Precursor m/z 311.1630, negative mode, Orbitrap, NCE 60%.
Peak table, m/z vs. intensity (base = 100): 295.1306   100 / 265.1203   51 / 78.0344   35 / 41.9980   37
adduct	[M-H]-
neutral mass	312.1699
precursor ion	C16H19N6O-
fragments	295.1306 C15H15N6O-; 265.1203 C14H13N6-; 78.0344 C5H4N-; 41.9980 CNO-
diagnostic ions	41.9980 = cyanate
formula	C16H20N6O
rdbe	10
groups	amide; pyridine; pyrrolidine; pyrimidine
smiles	CN(C)c1nc(N2CCCC2)ncc1NC(=O)c1cccnc1
